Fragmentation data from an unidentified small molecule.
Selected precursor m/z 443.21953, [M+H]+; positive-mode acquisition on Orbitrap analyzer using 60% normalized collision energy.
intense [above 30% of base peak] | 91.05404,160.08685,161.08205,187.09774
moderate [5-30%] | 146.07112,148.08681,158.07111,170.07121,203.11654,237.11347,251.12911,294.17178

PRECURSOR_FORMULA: C25H27N6O2+. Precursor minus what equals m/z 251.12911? C10H12N2O2. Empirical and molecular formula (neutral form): C25H26N6O2. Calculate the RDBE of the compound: 16. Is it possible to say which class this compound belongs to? Benzenoids / Benzene and substituted derivatives. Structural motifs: methoxy, urea, benzene ring, pyridine, pyrrolidine. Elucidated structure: COc1ccc(NC(=O)N2CCC3(C2)Nc2cccnc2N=C3NCc2ccccc2)cc1.
